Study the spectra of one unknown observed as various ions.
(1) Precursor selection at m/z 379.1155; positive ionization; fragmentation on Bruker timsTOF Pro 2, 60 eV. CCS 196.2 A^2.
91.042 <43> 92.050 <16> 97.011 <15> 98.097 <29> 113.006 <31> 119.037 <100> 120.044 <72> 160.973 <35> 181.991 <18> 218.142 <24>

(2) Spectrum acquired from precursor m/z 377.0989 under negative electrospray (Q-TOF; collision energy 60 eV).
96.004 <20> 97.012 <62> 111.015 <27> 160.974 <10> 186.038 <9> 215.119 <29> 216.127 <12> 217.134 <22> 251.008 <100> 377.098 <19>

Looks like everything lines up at 378.1082 from 379.1155 as [M+H]+; 378.1062 from 377.0989 as [M-H]- neutral.
formula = C18H22N2O3S2
fragments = from the [M-H]- precursor, 251.008 C11H9NO2S2-; 217.134 C13H17N2O-; 215.119 C13H15N2O-; 111.015 C5H5NS-; 97.012 C5H5S-
smiles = Cc1ccc(S(=O)(=O)Nc2ccc(C(=O)N3CCC(C)CC3)cc2)s1
